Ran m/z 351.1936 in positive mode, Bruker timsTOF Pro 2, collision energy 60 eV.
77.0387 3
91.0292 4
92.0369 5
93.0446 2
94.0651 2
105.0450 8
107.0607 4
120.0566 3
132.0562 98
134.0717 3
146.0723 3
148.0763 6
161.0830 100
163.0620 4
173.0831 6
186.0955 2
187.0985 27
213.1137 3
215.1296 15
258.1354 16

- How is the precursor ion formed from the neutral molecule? [M+H]+
- Which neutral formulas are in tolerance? C16H31FN2OS2 (+0.4 ppm), C19H22N6O (+2.3 ppm), C17H27N4O2P (-2.4 ppm), C15H28ClFN4O2 (-6.2 ppm); 41 CHNOPSFCl formulas within 10 ppm
- Neutral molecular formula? C19H22N6O
- Give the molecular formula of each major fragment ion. 187.0985 C10H11N4+, 161.0830 C8H9N4+, 132.0562 C7H6N3+
- Inferred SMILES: Cc1nc(N2CCC(NC(=O)Nc3ccccc3)CC2)c2cc[nH]c2n1
